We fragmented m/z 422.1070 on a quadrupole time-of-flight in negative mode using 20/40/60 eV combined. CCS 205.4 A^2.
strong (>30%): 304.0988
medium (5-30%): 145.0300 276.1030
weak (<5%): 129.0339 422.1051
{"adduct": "[M-H]-", "neutral_mass": "423.1140", "precursor_ion": "C23H20NO5S-", "formula": "C23H21NO5S", "rdbe": "14", "smiles": "CCc1ccc(C2c3c(oc4ccccc4c3=O)C(=O)N2C2CCS(=O)(=O)C2)cc1"}
